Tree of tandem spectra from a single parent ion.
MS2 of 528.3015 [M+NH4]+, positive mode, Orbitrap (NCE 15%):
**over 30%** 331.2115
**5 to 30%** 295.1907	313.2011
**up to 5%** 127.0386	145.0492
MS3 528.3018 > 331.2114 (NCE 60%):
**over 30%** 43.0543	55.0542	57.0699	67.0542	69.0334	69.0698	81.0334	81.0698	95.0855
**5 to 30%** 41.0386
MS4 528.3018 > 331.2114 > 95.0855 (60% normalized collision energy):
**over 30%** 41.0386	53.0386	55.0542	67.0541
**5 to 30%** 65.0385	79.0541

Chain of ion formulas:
C23H46NO12+ -(C6H15NO6)-> C17H31O6+ -(C10H20O6)-> C7H11+
1. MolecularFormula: C23H42O12
2. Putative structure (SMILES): CC(C)CCCCCCCC(=O)OCC1OC(OC2OC(CO)C(O)C(O)C2O)C(O)C(O)C1O
